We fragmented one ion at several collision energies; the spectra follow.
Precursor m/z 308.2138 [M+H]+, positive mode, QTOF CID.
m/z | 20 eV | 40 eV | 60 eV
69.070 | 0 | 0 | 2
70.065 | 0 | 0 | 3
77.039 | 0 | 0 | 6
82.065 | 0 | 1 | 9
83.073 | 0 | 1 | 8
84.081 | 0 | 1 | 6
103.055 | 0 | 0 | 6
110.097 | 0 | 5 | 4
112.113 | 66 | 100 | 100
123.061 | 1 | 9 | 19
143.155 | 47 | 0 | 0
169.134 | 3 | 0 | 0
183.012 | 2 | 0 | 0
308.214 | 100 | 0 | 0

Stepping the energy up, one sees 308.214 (C17H27FN3O+) lose its lead to 112.113 (C7H14N+).
- Major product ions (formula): 143.155 C8H19N2+, 123.061 C8H8F+, 112.113 C7H14N+
- Which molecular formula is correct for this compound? C17H26FN3O
- Annotation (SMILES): Cc1ccc(CNC(=O)N(C)CC2CCN(C)CC2)cc1F
